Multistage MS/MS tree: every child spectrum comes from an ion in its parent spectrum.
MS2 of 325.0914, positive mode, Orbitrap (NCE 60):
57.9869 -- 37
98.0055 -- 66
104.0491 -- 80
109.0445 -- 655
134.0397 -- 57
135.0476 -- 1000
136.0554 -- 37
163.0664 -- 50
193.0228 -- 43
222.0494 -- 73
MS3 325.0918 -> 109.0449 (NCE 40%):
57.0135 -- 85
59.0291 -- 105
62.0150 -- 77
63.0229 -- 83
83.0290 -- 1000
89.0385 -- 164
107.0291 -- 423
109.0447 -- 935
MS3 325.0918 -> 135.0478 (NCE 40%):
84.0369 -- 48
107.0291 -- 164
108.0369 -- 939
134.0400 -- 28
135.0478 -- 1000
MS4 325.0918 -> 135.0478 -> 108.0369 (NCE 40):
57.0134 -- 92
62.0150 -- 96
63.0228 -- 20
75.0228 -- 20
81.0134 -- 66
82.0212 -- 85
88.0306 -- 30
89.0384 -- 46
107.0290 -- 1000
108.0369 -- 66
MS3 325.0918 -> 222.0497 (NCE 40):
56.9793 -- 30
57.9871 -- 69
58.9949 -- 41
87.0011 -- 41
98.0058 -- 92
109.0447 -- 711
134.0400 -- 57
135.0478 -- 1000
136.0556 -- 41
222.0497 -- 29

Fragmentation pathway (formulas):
C17H14FN4S+ -(C10H8N4S)-> C7H6F+
C17H14FN4S+ -(C7H5N)-> C10H9FN3S+
Which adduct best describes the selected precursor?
[M+H]+
Neutral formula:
C17H13FN4S
Inferred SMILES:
Fc1ccc(Cc2nc3n(n2)N=C(c2ccccc2)CS3)cc1
